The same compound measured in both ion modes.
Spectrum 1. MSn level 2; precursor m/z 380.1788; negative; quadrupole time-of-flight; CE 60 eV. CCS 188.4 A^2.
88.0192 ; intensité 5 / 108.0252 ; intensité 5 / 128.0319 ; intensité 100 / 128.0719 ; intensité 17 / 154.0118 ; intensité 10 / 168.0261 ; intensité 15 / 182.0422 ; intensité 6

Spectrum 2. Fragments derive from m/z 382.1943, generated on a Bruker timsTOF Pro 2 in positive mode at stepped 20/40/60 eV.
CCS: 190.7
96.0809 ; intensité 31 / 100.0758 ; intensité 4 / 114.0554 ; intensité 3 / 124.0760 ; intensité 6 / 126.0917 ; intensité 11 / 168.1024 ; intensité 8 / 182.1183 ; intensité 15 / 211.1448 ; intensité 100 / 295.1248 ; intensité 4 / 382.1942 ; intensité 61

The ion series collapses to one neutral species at 381.1861 from 380.1788 as [M-H]-; 381.1870 from 382.1943 as [M+H]+.
Formula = C19H25F2N3O3
Fragments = from the [M-H]- precursor, 182.0422 C9H6F2NO-, 154.0118 C7H2F2NO-, 128.0719 C6H10NO2-, 128.0319 C6H4F2N-, 88.0192 C6H2N-
Smiles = C1CCC(C(=O)N2CCOCC2)CN1CCC(=O)Nc1ccc(F)c(F)c1
Name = N-(3,4-difluorophenyl)-3-[3-(morpholine-4-carbonyl)piperidin-1-yl]propanamide
